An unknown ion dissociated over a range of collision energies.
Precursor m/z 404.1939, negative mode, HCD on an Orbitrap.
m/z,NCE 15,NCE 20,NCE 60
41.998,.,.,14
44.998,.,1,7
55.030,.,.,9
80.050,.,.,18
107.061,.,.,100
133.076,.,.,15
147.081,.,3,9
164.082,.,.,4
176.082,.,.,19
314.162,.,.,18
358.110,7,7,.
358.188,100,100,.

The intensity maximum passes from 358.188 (C18H24N5O3-) at low energy to 107.061 (C6H7N2-) at high energy.
1. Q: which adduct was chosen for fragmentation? [M+HCOO]-
2. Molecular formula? C18H25N5O3
3. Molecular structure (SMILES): Cc1noc(C2(C)CCN(C(=O)c3n[nH]c4c3CC(C)OC4C)CC2)n1
